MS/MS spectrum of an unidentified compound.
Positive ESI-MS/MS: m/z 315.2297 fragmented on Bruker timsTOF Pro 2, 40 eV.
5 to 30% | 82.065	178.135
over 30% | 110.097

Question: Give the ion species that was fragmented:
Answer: [M+H]+
Question: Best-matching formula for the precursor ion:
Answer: C17H27N6+
Question: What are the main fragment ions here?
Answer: 178.135 C10H16N3+, 110.097 C7H12N+, 82.065 C5H8N+
Question: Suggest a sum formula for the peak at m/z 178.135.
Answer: C10H16N3+
Question: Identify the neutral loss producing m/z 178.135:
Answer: C7H11N3
Question: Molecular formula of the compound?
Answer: C17H26N6
Question: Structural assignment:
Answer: c1cnn(CC2CCCCN2Cc2nnc3n2CCCCC3)c1
